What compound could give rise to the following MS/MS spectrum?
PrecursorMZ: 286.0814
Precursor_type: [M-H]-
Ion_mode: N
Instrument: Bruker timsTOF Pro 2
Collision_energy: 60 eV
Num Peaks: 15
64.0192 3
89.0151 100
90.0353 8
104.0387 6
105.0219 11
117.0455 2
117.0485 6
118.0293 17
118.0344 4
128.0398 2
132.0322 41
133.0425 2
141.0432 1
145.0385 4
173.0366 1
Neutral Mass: 287.0882
Formula: C12H12F3N3O2
Smiles: Cc1ccn(CC(=O)N(C)CC(F)(F)F)c(=O)c1C#N
